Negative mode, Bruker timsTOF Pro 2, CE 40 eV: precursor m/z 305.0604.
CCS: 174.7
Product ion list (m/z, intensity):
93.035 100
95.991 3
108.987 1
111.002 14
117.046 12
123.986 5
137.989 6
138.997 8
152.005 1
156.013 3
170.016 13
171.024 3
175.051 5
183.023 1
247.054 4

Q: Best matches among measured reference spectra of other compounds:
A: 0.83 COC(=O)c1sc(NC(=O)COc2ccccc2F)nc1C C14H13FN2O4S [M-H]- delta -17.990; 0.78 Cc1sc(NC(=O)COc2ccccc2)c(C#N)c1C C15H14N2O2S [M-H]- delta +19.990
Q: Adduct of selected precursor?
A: [M-H]-
Q: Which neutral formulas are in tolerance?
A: C8H13F3N2O7 (+0.6 ppm), C14H14N2O4S (+0.8 ppm), C15H7FN6O (+3.7 ppm); 71 CHNOPSFCl formulas within 10 ppm
Q: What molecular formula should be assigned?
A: C14H14N2O4S
Q: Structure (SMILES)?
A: COC(=O)c1sc(NC(=O)COc2ccccc2)nc1C
Q: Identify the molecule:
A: methyl 4-methyl-2-(2-phenoxyacetamido)-1,3-thiazole-5-carboxylate
